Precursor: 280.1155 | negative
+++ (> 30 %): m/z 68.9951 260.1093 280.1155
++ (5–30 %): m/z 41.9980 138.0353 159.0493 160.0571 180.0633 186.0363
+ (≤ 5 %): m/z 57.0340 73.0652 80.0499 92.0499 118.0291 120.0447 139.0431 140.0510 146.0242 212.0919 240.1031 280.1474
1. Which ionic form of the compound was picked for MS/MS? [M-H]-
2. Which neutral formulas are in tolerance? C10H23N3O2S2 (-1.4 ppm), C12H18F3NO3 (-3.9 ppm), C18H16FNO (+4.2 ppm); 12 CHNOPSFCl formulas within 5 ppm
3. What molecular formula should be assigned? C12H18F3NO3
4. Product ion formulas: 260.1093 C12H16F2NO3-, 68.9951 CF3-, 41.9980 CNO-
5. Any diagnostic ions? 41.9980 = cyanate
6. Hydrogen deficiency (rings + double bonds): 3
7. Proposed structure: CC(C)(C)OC(=O)N1CCC(C(=O)C(F)(F)F)CC1
8. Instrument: Orbitrap ID-X
9. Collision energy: stepped or merged NCE 20/30/60
